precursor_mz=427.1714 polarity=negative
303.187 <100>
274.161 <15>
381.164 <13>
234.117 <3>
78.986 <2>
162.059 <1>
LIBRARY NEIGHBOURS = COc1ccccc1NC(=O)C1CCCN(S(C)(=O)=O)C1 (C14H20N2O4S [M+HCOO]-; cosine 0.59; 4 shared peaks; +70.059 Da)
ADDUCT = [M+HCOO]-
FORMULA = C19H27FN2O3S
PRECURSOR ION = C20H28FN2O5S-
SMILES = C1CCCC1C(NC(=O)C1CCCN(S(C)(=O)=O)C1)c1ccc(F)cc1
INSTRUMENT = Bruker timsTOF Pro 2
COLLISION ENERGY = 40 eV
CCS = 199.9
